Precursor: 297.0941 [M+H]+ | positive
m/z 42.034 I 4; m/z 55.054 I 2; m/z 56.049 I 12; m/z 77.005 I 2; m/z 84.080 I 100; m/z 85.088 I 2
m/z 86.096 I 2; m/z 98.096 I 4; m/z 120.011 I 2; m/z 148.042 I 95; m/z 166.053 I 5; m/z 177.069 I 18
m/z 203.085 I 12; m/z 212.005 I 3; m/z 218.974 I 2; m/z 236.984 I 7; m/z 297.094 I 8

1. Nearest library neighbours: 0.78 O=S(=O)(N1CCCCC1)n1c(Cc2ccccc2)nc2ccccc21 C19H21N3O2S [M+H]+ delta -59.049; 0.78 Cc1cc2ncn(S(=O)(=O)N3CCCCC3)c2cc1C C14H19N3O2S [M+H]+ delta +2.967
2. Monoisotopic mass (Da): 296.0864
3. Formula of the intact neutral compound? C10H20N2O4S2
4. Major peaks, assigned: 212.005 C5H10NO4S2+; 203.085 C8H15N2O2S+; 177.069 C6H13N2O2S+; 148.042 C5H10NO2S+; 84.080 C5H10N+; 56.049 C3H6N+; 42.034 C2H4N+
5. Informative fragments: 84.080 = tetrahydropyridinium (piperidine type)
6. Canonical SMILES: CCS(=O)(=O)C1CN(S(=O)(=O)N2CCCCC2)C1
7. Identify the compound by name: 1-{[3-(ethanesulfonyl)azetidin-1-yl]sulfonyl}piperidine
8. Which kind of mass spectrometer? Orbitrap ID-X
9. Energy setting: NCE 30%
